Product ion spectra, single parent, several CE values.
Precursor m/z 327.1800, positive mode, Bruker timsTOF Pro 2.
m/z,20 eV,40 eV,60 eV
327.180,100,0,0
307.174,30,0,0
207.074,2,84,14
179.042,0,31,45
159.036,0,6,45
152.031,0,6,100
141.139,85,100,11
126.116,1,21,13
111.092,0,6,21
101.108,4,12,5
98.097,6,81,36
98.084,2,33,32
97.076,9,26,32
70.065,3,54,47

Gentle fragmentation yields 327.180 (C16H22F3N4+) as the main ion, while stronger fragmentation makes 152.031 (C8H4F2N+) the main ion.
- Ionization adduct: [M+H]+
- Molecular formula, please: C16H21F3N4
- Candidate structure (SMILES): c1(NC(C)CN2CCN(C)CC2)ccc(C(F)(F)F)c(C#N)c1
